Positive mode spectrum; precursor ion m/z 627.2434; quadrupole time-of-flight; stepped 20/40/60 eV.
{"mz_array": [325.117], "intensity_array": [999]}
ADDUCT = [2M+Na]+
FORMULA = C16H18N2O4
FRAGMENTS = 325.117 C16H18N2NaO4+
